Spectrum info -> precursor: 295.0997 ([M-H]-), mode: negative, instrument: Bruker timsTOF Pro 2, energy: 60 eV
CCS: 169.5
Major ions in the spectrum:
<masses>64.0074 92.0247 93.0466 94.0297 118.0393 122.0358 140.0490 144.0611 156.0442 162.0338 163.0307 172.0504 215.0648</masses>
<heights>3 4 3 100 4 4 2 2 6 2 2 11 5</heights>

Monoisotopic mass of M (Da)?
296.1073
Elemental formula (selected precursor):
C16H12FN4O-
Formula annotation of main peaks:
172.0504 C9H6N3O-, 122.0358 C5H4N3O-, 92.0247 C4H2N3-
The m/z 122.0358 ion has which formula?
C5H4N3O-
Precursor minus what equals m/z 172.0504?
C7H6FN
Q: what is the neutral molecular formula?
C16H13FN4O
Determine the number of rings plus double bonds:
12
Identify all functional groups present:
amide; benzene ring; pyridine; pyrazole; aryl fluoride
Top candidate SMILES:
c1cc(C(=O)Nc2cc(C)nn2-c2ccccn2)ccc1F
